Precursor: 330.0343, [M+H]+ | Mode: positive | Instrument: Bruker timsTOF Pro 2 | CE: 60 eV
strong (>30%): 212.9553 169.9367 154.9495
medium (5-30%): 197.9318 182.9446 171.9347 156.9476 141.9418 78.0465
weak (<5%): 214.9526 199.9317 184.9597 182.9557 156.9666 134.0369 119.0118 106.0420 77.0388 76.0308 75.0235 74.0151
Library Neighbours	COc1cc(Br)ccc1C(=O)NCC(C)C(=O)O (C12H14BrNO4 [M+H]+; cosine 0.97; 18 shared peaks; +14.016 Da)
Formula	C13H16BrNO4
Name	3-[1-(4-bromo-2-methoxyphenyl)-N-ethylformamido]propanoic acid
Smiles	C(=O)(O)CCN(CC)C(=O)c1ccc(Br)cc1OC
